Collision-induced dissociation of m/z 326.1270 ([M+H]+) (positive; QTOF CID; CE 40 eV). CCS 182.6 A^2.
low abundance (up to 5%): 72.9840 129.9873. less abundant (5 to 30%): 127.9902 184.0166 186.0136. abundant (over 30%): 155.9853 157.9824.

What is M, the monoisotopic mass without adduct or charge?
325.1193
Deduce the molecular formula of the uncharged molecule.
C15H20ClN3O3
Exercise: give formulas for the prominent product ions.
184.0166 C8H7ClNO2+, 155.9853 C6H3ClNO2+, 127.9902 C5H3ClNO+
Translate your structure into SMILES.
CCOc1ncc(C(=O)N2CCN3CCOCC3C2)cc1Cl
Title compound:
3-chloro-2-ethoxy-5-{octahydropyrazino[2,1-c][1,4]oxazine-8-carbonyl}pyridine
